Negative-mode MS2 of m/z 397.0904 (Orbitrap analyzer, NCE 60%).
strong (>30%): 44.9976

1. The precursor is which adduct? [M+HCOO]-
2. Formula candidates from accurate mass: C9H17F4N4O4P (-0.4 ppm), C10H19F3N2O6S (+1.7 ppm), C16H20N2O3S2 (+1.9 ppm), C15H16N2O8 (+4.4 ppm), C17H13FN6S (+4.4 ppm); 63 CHNOPSFCl formulas within 5 ppm
3. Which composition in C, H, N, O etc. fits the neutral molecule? C16H20N2O3S2
4. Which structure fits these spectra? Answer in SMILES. O=S1(=O)CC(O)C(N2CCC(c3nc4ccccc4s3)CC2)C1
